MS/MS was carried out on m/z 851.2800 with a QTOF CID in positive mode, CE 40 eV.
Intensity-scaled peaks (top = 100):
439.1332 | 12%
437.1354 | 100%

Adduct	[2M+Na]+
Formula	C21H23ClN4O3
